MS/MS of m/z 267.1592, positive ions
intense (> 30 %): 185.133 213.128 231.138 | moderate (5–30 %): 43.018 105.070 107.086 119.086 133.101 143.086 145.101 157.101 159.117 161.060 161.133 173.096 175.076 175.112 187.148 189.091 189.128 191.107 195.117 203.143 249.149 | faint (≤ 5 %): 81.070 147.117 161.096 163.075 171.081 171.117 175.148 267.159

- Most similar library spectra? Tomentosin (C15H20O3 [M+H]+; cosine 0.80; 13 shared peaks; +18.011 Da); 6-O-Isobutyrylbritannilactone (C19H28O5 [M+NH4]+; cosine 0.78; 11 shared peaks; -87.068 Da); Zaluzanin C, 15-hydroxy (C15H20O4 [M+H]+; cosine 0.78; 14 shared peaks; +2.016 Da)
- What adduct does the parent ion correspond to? [M+H]+
- Write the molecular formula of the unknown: C15H22O4
- Neutral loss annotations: H4O2 (two waters) to 231.138
- Annotated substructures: lactone; alcohol
- Name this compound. Zedoalactone c
- SMILES: CC1=C2CC3C(CCC3(C)O)C(C)(O)CC2OC1=O
- Instrument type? Orbitrap ID-X
- Which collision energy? 30% (normalized)
